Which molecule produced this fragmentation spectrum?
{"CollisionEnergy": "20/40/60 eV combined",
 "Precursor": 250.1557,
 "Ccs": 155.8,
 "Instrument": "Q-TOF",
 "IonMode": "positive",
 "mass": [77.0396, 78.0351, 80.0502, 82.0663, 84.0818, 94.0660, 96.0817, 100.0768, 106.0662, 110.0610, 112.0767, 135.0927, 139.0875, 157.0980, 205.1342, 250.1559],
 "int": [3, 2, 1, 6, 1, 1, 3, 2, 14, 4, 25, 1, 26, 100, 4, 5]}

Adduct [M+H]+ -> M = 250.1557 - 1.0073 = 249.1484 Da
10 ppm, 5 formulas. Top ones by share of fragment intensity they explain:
C10H20FN3O3 -1.8 ppm, 74%
C13H19N3O2 +2.8 ppm, 100%
C11H24NO3P -3.8 ppm, 19%
C8H20ClN7 +6.2 ppm, 5%
The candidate C13H19N3O2 wins on explained fragment intensity; error +2.8 ppm, RDBE 6.
Reading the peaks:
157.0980 C7H13N2O2+, loss of C6H7N
139.0875 C7H11N2O+, loss of C6H9NO
112.0767 C6H10NO+, loss of C7H10N2O
106.0662 C7H8N+, loss of C6H12N2O2
82.0663 C5H8N+, loss of C8H12N2O2
Bond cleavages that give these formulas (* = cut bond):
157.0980 *CN1CCCC(O)(C(N)=O)C1
139.0875 *CN1CCCC(*)(C(N)=O)C1
112.0767 *CN1CCCC(*)(O)C1
106.0662 *CCc1ccncc1
The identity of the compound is NC(=O)C1(O)CCCN(CCc2ccncc2)C1, formula C13H19N3O2.
